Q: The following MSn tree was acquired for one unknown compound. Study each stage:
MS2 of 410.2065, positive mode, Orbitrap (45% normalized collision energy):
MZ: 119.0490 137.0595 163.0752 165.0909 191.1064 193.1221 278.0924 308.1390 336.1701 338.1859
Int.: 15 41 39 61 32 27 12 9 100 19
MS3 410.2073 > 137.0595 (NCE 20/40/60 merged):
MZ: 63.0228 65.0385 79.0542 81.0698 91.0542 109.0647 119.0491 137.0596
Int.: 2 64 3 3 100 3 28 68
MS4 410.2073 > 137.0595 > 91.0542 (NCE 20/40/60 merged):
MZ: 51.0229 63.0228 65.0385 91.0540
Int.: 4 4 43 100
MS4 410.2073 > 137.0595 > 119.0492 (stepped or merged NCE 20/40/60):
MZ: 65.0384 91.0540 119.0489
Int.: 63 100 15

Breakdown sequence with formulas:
C23H28N3O4+ -(C15H19N3O2)-> C8H9O2+ -(CH2O2)-> C7H7+
C23H28N3O4+ -(C15H19N3O2)-> C8H9O2+ -(H2O)-> C8H7O+
adduct: [M+H]+
formula: C23H27N3O4
smiles: CCOC(=O)c1nc(NCCc2ccc(OCC)c(OCC)c2)c2ccccc2n1
